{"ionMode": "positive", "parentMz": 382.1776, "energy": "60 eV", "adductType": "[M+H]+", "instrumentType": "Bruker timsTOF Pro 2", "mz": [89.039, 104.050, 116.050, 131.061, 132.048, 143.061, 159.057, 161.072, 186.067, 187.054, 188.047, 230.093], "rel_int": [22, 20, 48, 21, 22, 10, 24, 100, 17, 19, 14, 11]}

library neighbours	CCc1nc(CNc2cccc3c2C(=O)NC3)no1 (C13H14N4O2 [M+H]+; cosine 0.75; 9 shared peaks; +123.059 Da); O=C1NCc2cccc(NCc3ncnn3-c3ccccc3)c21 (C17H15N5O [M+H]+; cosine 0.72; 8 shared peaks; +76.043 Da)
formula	C21H23N3O4
smiles	CC(C)c1noc2nc(C3CC3)cc(C(=O)N3CCOCC3c3ccco3)c12
